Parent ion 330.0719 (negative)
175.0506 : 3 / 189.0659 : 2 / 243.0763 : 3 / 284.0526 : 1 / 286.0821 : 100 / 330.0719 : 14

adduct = [M-H]-
neutral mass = 331.0804
candidate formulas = C9H22N3O4PS2 (+0.7 ppm), C15H13N3O6 (-3.8 ppm), C18H15ClFNO2 (+5.0 ppm); 36 CHNOPSFCl formulas within 5 ppm
formula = C15H13N3O6
smiles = O=C(O)CNc1cccc2c1C(=O)N(C1CCC(=O)NC1=O)C2=O
name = Thalidomide-NH-CH2-COOH
instrument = Orbitrap ID-X
collision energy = NCE 15
